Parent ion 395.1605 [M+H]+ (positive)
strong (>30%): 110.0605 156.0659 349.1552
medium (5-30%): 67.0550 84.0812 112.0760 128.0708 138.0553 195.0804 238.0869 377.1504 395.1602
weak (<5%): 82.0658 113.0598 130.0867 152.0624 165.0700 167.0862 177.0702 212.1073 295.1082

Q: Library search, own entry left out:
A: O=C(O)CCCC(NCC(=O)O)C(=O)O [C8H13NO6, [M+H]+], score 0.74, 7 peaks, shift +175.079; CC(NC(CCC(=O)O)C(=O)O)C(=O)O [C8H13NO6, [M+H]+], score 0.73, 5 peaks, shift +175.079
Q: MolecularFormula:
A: C22H22N2O5
Q: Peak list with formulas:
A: 349.1552 C21H21N2O3+, 156.0659 C7H10NO3+, 110.0605 C6H8NO+
Q: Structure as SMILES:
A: O=C(Nc1cccc(-c2ccc3c(c2)CCO3)c1)C(=O)N1CCC(C(=O)O)CC1
Q: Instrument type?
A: Bruker timsTOF Pro 2
Q: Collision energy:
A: stepped 20/40/60 eV
Q: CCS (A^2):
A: 202.0
